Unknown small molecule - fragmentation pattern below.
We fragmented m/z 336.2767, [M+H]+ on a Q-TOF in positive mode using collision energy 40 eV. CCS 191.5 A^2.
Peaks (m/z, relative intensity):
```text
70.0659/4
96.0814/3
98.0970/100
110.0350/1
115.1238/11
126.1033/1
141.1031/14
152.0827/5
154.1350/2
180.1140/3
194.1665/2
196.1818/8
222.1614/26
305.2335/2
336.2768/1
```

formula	C18H33N5O
smiles	CC(C)CCn1ncc(NC(=O)NC2CCN(C)CC2)c1C(C)C
name	3-[1-(3-methylbutyl)-5-(propan-2-yl)-1H-pyrazol-4-yl]-1-(1-methylpiperidin-4-yl)urea
